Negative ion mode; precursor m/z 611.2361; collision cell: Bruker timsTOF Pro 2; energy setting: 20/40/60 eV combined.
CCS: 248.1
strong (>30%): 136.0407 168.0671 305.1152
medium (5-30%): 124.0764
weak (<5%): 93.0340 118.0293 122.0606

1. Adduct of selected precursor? [2M-H]-
2. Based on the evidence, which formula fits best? C15H18N2O5
3. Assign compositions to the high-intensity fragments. 305.1152 C15H17N2O5-, 168.0671 C8H10NO3-, 136.0407 C7H6NO2-, 124.0764 C7H10NO-, 93.0340 C6H5O-
4. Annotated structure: NC(=O)c1ccc(OCCC(=O)N2CCCC2C(=O)O)cc1
